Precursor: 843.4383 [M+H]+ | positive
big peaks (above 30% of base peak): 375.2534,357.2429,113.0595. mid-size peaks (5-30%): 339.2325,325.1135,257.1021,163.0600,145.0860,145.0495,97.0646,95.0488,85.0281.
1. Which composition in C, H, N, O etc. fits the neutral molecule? C42H66O17
2. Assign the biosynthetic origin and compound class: Terpenoids > Steroids
3. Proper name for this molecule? Echujin
4. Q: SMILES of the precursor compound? COC1CC(OC2CCC3(C)C(CCC4C3CCC3(C)C(C5=CC(=O)OC5)CCC43O)C2)OC(C)C1OC1OC(COC2OC(CO)C(O)C(O)C2O)C(O)C(O)C1O
5. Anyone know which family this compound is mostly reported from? Apocynaceae
6. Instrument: Orbitrap ID-X
7. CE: NCE 20%
